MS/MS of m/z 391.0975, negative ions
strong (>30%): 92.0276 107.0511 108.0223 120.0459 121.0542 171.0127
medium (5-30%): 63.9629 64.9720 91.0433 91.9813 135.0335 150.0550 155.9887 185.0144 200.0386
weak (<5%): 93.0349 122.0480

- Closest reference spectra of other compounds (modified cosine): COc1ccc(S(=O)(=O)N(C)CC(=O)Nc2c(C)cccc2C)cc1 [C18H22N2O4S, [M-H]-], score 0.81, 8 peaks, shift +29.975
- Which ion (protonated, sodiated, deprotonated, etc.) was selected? [M-H]-
- Possible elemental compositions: C11H26ClN4O5PS (-0.6 ppm), C15H22Cl2F4N2O (+0.6 ppm), C18H20N2O6S (+1.5 ppm); 178 CHNOPSFCl formulas within 10 ppm
- What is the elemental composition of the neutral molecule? C18H20N2O6S
- DBE: 10
- Does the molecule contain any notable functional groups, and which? ester; amide; methoxy; sulfonamide; benzene ring
- Proposed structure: COC(=O)c1ccc(NC(=O)CN(C)S(=O)(=O)c2ccc(OC)cc2)cc1
- Instrument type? Bruker timsTOF Pro 2
- Energy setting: 60 eV
- CCS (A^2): 185.8
